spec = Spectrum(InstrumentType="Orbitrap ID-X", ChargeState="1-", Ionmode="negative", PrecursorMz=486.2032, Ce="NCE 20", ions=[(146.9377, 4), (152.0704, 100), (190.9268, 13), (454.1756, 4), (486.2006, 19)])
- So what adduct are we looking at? [M-H]-
- Formula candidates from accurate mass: C28H29N3O5 (-0.5 ppm), C19H31F2N9S2 (-1.5 ppm), C18H30FN9O4S (-4.3 ppm); 110 CHNOPSFCl formulas within 5 ppm
- Give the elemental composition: C28H29N3O5
- DBE: 16
- Detected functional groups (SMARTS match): ester; lactam; ketone; methoxy; benzene ring; pyridine
- Connectivity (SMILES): COC(=O)c1[nH]c(C)c(C(O)=C2C(=O)C(=O)N(Cc3cccnc3)C2c2ccc(C(C)C)cc2)c1C
